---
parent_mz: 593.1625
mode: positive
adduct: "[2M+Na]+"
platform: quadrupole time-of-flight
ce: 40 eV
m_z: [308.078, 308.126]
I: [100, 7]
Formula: C12H16ClN3O3
Precursor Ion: C24H32Cl2N6NaO6+
